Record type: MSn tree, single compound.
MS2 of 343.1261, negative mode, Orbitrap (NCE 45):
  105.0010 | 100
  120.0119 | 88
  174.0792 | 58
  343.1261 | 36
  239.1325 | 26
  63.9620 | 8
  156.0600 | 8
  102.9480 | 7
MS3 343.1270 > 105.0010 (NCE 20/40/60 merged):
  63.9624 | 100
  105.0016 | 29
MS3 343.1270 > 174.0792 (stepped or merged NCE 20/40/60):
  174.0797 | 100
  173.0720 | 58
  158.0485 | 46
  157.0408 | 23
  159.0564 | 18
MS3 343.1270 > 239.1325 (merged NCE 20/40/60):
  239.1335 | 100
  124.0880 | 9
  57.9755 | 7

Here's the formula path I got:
C14H23N4O2S2- -(C11H18N4S)-> C3H5O2S-
C14H23N4O2S2- -(C3H4O2S)-> C11H19N4S-
Adduct: [M-H]-
Which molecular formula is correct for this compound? C14H24N4O2S2
Putative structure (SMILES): CC(C)(C)c1nnc(N2CCCC(NS(=O)(=O)C3CC3)C2)s1
